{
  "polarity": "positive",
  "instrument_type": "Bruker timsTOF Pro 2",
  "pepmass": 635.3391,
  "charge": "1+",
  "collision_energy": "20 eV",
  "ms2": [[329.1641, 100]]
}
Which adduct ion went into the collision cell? [2M+Na]+
What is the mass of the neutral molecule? 306.1744
Top-ranked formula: C17H23FN2O2
Annotated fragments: 329.1641 C17H23FN2NaO2+
